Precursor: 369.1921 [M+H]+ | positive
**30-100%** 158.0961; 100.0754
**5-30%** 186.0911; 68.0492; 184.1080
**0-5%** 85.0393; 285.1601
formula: C20H24N4O3
fragments: 186.0911 C12H12NO+, 184.1080 C8H14N3O2+, 158.0961 C11H12N+, 100.0754 C5H10NO+, 68.0492 C4H6N+
smiles: CCc1cccc2c(CC(=O)N3CC(OC)CC3c3nnc(C)o3)c[nH]c12
instrument: Orbitrap ID-X
collision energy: NCE 30
